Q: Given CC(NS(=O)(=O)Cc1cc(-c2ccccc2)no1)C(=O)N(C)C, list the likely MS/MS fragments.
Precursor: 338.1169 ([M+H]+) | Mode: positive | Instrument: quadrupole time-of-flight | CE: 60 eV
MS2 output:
77.0389 : 100; 91.0545 : 10; 95.0606 : 6; 96.0252 : 10; 103.0547 : 30; 104.0498 : 45; 105.0338 : 19; 123.0927 : 18; 128.0628 : 8; 130.0654 : 23; 144.0811 : 9; 146.0601 : 11; 158.0600 : 6; 174.0555 : 6; 176.0320 : 5; 204.0282 : 11
CCS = 175.3
